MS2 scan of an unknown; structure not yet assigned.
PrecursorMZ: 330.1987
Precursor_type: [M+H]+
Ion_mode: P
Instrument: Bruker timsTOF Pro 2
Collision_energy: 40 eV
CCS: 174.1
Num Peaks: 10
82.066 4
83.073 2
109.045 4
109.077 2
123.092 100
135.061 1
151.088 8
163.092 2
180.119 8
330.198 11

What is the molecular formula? C19H24FN3O. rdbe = 9. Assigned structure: Cc1nn(C)c(C)c1CC(=O)N1CCCC1Cc1cccc(F)c1. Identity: 1-{2-[(3-fluorophenyl)methyl]pyrrolidin-1-yl}-2-(1,3,5-trimethyl-1H-pyrazol-4-yl)ethan-1-one.
